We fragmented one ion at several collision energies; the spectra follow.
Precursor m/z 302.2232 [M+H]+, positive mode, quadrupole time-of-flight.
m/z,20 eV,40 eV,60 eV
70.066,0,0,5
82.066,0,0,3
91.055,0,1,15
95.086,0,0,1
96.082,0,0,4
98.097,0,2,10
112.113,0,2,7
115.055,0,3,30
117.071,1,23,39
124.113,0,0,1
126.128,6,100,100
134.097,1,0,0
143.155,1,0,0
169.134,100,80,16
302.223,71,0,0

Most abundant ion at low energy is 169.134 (C9H17N2O+); at high energy it is 126.128 (C8H16N+).
1. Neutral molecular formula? C18H27N3O
2. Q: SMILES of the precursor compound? CN1CCC(CCNC(=O)NC2Cc3ccccc3C2)CC1
